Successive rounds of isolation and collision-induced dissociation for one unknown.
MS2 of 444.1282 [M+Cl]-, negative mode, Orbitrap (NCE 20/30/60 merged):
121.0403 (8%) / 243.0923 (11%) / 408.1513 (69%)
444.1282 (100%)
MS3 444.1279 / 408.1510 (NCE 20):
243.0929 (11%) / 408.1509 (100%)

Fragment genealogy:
C23H21ClF2N3O2-, minus ClH gives C23H20F2N3O2-
Q: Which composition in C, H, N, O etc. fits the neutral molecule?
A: C23H21F2N3O2
Q: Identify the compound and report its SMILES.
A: Cc1cc(CNC(=O)c2cncc(C(=O)NCc3ccc(F)c(C)c3)c2)ccc1F
